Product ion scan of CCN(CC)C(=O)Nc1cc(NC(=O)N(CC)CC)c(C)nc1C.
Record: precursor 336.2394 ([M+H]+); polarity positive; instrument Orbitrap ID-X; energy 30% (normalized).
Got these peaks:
ions = {74.0964: (21, "C4H12N+"), 190.0611: (100, "C9H8N3O2+"), 263.1499: (24, "C13H19N4O2+")}
